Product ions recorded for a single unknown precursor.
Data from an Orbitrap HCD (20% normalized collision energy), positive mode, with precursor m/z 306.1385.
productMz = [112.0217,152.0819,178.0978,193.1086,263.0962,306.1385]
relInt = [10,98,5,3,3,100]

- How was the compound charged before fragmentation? [M+H]+
- Which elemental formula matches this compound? C14H19N5OS
- Putative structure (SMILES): COc1cc(N2CCN(Cc3csc(C)n3)CC2)ncn1
